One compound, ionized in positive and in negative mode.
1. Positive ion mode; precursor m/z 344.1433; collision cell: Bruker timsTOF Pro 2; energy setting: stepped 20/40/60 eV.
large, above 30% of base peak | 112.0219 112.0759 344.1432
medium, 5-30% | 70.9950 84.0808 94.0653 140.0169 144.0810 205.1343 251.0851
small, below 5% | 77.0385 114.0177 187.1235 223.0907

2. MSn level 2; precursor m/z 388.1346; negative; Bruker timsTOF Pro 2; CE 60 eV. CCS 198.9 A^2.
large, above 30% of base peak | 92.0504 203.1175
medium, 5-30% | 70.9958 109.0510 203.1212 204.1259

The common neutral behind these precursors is 343.1360 from 344.1433 as [M+H]+; 343.1364 from 388.1346 as [M+HCOO]-.
{"formula": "C18H21N3O2S", "fragments": "from the [M+H]+ precursor, 205.1343 C12H17N2O+, 140.0169 C6H6NOS+, 112.0759 C6H10NO+, 112.0219 C5H6NS+, 84.0808 C5H10N+", "name": "1-[2-(2-methyl-1,3-thiazol-4-yl)acetyl]-N-phenylpiperidine-4-carboxamide", "smiles": "Cc1nc(CC(=O)N2CCC(C(=O)Nc3ccccc3)CC2)cs1"}
